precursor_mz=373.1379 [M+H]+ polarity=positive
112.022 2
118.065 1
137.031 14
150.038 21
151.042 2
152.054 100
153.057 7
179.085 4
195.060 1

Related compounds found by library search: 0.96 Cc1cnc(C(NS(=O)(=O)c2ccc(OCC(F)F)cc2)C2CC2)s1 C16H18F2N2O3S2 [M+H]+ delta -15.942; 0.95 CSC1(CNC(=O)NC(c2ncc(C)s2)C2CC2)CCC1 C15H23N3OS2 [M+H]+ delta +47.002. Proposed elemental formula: C15H24N4O3S2. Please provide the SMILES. C1(C(NC(=O)N2CCN(S(C)(=O)=O)C(C)C2)c2nc(C)cs2)CC1. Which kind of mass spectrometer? Bruker timsTOF Pro 2. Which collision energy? 40 eV. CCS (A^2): 177.7.
